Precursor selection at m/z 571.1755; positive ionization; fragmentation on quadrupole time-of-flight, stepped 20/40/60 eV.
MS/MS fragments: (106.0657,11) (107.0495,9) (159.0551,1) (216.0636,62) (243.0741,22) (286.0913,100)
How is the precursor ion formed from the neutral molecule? [2M+H]+
Neutral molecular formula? C11H10F3N5O
Note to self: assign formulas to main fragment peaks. 286.0913 C11H11F3N5O+, 106.0657 C7H8N+
Unsaturation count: 8
Inferred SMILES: O=C(CC(F)(F)F)Nc1ccc(Cc2nnn[nH]2)cc1
Can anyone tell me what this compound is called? 3,3,3-trifluoro-N-{4-[(1H-1,2,3,4-tetrazol-5-yl)methyl]phenyl}propanamide
